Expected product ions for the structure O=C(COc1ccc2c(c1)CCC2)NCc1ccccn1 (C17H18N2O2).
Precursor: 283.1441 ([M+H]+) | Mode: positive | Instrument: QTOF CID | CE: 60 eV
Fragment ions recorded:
65.0388|0.121[C5H5+] 80.0496|0.192[C5H6N+] 91.0545|0.895[C7H7+] 92.0497|0.791[C6H6N+] 93.0574|0.419[C6H7N+] 107.0609|0.606[C6H7N2+] 115.0548|1.000[C9H7+] 117.0703|0.384[C9H9+]
CCS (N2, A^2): 174.1
